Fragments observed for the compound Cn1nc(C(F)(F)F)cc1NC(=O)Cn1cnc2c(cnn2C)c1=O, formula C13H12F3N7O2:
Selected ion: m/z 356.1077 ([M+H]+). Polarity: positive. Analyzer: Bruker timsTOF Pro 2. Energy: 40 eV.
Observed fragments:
     Mass intensity
===================
 133.0515        33
 134.0355         2
 146.0529        10
 163.0622       100
 166.0593        14
 191.0570        16
Ion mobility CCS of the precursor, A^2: 179.0
